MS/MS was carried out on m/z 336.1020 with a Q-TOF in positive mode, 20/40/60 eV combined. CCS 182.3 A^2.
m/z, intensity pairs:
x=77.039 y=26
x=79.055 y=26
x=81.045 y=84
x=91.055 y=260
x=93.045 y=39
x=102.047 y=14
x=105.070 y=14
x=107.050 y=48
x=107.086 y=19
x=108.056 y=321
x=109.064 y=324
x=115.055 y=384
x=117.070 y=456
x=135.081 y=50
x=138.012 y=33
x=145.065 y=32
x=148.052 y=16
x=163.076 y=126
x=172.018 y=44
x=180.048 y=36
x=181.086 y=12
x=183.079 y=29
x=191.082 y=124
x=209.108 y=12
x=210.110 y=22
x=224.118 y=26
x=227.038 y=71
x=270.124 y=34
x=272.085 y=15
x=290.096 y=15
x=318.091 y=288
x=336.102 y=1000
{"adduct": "[M+H]+", "formula": "C15H17N3O4S", "rdbe": "9", "groups": "carboxylic acid, sulfonamide, benzene ring, pyrimidine", "name": "2-methyl-2-(4-{[(pyrimidin-2-yl)methyl]sulfamoyl}phenyl)propanoic acid", "smiles": "CC(C)(C(=O)O)c1ccc(S(=O)(=O)NCc2ncccn2)cc1"}
